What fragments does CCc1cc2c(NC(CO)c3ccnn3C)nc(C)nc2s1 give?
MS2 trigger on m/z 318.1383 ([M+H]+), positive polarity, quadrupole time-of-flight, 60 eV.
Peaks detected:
• 95.061 → 60 C5H7N2+,
• 111.014 → 18,
• 120.999 → 16,
• 138.025 → 23,
• 162.026 → 21 C8H6N2S+,
• 177.049 → 93 C9H9N2S+,
• 179.052 → 100,
• 194.076 → 38 C9H12N3S+
Ion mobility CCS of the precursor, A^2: 177.6
